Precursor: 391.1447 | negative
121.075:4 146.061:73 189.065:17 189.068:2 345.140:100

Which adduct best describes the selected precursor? [M+HCOO]-. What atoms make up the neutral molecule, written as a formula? C17H22N4O2S. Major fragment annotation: 345.140 C17H21N4O2S-, 146.061 C9H8NO-. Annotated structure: CCc1nc(C(C)NC(=O)NCCc2cccc(C(N)=O)c2)cs1. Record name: 3-[2-({[1-(2-ethyl-1,3-thiazol-4-yl)ethyl]carbamoyl}amino)ethyl]benzamide. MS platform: Bruker timsTOF Pro 2. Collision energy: 20 eV. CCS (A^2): 194.9.
